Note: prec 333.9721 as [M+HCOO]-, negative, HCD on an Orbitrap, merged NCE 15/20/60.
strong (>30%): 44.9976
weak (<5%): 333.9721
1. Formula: C10H9BrFNO3
2. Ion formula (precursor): C11H10BrFNO5-
3. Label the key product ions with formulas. 44.9976 CHO2-
4. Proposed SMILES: O=C1OC(CO)CN1c1ccc(Br)c(F)c1
